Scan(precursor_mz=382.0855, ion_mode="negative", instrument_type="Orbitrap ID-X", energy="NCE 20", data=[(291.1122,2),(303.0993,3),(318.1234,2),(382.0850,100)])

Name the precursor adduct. [M-H]-
Formula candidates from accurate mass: C12H11F6N7O (-0.4 ppm), C13H18N7O3PS (-0.4 ppm), C19H17N3O4S (-3.1 ppm); 76 CHNOPSFCl formulas within 5 ppm
Neutral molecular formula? C19H17N3O4S
Annotated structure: COc1cc(C#N)ccc1S(=O)(=O)Nc1ccc2c(c1)cc(C)c(=O)n2C
What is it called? NI-57
